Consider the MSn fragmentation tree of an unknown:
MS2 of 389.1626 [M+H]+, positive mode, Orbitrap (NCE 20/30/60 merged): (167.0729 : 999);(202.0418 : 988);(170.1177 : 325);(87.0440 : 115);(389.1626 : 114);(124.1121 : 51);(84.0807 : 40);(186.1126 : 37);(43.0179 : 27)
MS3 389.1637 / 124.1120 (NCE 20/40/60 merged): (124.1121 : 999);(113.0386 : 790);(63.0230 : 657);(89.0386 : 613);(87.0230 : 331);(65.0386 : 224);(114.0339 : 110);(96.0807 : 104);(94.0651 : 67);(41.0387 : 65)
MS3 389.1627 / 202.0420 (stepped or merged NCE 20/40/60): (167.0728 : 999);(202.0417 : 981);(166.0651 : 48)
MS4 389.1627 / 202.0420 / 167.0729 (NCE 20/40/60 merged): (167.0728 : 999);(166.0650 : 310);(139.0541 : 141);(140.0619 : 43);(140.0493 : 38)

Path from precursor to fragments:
C21H26ClN2O3+, minus C13H12ClNO3 gives C8H14N+
C21H26ClN2O3+, minus C9H17NO3 gives C12H9ClN+, minus Cl gives C12H9N+
{"formula": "C21H25ClN2O3", "smiles": "O=C(O)CCCN1CCC(OC(c2ccc(Cl)cc2)c2ccccn2)CC1", "name": "Bepotastine"}
